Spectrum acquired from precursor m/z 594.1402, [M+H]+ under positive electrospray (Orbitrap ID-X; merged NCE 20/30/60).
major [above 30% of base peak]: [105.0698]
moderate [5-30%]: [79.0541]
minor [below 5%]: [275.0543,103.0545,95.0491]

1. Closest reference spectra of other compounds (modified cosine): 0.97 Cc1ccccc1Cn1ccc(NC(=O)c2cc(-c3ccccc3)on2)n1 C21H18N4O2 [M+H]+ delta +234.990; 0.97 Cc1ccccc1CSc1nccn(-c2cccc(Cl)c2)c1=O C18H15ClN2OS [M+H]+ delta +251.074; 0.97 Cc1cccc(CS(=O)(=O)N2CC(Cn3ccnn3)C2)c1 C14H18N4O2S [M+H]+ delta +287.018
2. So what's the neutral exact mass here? 593.1331
3. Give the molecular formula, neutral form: C34H27NO5S2
4. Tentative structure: c1cc(CNC(=O)c2cc3c(s2)-c2ccc(-c4ccccc4C(=O)c4ccc(OC)cc4)cc2S(=O)(=O)C3)ccc1C
